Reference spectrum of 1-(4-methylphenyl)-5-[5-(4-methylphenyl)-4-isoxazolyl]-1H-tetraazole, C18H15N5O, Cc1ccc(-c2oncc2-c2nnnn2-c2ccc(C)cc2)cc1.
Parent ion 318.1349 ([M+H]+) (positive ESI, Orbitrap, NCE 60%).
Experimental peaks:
[
91.0538 953
109.0644 292
118.0648 297
119.0488 999
119.0599 377
143.0601 296
145.0757 261
170.0712 676
]
